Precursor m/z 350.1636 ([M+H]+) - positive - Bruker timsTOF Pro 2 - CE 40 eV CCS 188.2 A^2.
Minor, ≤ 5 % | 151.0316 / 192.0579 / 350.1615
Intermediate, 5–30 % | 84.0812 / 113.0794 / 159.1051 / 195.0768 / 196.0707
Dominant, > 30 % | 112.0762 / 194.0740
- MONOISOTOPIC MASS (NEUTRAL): 349.1557
- Can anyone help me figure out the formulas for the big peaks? 194.0740 C11H13ClN+, 112.0762 C6H10NO+, 84.0812 C5H10N+
- Notable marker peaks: 84.0812 = tetrahydropyridinium (piperidine type)
- What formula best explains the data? C18H24ClN3O2
- From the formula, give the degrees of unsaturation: 8
- What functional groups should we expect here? amide, lactam, tertiary amine, benzene ring, pyrrolidine, aryl chloride
- Best-matching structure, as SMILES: CN1CCC(NC(=O)C2CCCC(=O)N2C)C1c1ccc(Cl)cc1
- Record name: rac-N-[(2R,3S)-2-(4-chlorophenyl)-1-methylpyrrolidin-3-yl]-1-methyl-6-oxopiperidine-2-carboxamide
